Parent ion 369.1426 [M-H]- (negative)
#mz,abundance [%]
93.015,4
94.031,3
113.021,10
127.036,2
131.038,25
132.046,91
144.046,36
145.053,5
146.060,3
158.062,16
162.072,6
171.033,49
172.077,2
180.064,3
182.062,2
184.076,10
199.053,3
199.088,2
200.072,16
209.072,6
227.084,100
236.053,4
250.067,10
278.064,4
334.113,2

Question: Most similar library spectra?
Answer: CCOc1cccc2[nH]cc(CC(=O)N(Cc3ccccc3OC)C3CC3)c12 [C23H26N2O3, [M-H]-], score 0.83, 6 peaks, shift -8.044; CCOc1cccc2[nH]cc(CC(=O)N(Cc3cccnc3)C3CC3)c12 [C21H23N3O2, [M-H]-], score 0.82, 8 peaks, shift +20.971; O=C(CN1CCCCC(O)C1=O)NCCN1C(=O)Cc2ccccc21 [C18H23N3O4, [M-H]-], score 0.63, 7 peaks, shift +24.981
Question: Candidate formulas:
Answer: C21H20F2N2O2 (+1.6 ppm), C15H23ClN6O3 (-5.8 ppm), C18H24F2N2O2S (-7.5 ppm), C12H23F5N2O5 (-7.7 ppm); 89 CHNOPSFCl formulas within 10 ppm
Question: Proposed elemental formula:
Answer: C21H20F2N2O2
Question: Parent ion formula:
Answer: C21H19F2N2O2-
Question: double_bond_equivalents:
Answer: 12
Question: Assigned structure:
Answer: COc1cccc2[nH]cc(CC(=O)N(Cc3ccc(F)cc3F)C3CC3)c12
Question: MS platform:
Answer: Bruker timsTOF Pro 2
Question: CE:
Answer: 40 eV
Question: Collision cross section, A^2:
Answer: 181.0
